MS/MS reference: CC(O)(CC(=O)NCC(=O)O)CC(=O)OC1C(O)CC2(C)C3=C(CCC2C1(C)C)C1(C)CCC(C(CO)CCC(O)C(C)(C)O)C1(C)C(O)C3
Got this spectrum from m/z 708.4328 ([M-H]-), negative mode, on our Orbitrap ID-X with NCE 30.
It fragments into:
74.025|12,116.035|6,138.056|14,158.046|34,182.046|100,200.056|61
